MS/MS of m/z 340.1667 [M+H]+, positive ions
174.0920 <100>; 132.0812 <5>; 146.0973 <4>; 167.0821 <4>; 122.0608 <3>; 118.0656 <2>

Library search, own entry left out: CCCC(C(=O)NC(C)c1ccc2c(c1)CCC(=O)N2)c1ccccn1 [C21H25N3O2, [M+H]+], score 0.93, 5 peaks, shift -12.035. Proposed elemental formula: C19H21N3O3. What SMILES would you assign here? COc1cccc(CC(=O)NC(C)c2ccc3c(c2)CCC(=O)N3)n1. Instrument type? Bruker timsTOF Pro 2. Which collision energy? stepped 20/40/60 eV.
